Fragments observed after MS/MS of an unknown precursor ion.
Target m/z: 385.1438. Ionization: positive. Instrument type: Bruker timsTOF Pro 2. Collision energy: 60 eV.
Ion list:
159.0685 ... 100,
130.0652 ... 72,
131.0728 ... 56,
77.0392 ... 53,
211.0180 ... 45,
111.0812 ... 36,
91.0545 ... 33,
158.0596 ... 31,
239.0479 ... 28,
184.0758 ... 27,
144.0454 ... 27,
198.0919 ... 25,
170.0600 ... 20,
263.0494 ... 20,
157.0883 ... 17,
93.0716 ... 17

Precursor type [M+H]+; M(neutral) = 385.1438 - 1.0073 = 384.1365 Da.
We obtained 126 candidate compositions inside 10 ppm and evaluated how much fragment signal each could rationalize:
C17H22ClFN4O3 +0.2 ppm, 89%
C16H22FN4O4P +0.7 ppm, 93%
C18H26ClN2O3P -1.1 ppm, 93%
C15H18F2N6O4 +2.0 ppm, 92%
C17H24N2O6S +2.6 ppm, 97%
The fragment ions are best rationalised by C17H24N2O6S (delta +2.6 ppm, RDBE 7).
Peak-by-peak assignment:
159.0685 C10H9NO+, loss of C7H16NO5S
158.0596 C10H8NO+, loss of C7H17NO5S
131.0728 C9H9N+, loss of C8H16NO6S
130.0652 C9H8N+, loss of C8H17NO6S
111.0812 C7H11O+, loss of C10H14N2O5S
91.0545 C7H7+, loss of C10H18N2O6S
77.0392 C6H5+, loss of C11H20N2O6S; phenyl
Structural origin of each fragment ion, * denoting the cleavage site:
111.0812 *CC1(*)CCOC(C)C1
Result: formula C17H24N2O6S, SMILES CC1CC2(CCO1)CN(c1ccc(S(N)(=O)=O)cc1C(=O)O)CC(C)O2
